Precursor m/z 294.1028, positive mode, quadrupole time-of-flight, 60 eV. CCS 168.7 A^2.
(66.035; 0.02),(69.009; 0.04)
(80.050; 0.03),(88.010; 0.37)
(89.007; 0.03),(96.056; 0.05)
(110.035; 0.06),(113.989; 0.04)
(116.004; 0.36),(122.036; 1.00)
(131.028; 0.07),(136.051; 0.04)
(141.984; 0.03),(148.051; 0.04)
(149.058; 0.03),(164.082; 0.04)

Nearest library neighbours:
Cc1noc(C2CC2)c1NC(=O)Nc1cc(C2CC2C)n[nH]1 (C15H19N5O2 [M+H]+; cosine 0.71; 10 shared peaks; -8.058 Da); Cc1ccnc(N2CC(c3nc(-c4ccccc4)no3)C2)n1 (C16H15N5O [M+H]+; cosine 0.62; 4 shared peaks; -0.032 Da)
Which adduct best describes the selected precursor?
[M+H]+
Formula:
C12H15N5O2S
What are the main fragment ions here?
131.028 C4H7N2OS+; 122.036 C5H4N3O+; 88.010 C2H4N2S+
List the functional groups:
methoxy; urea; pyrazole; thiazole
Identify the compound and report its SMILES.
COc1cnc(NC(=O)Nc2cc(C3CC3C)n[nH]2)s1
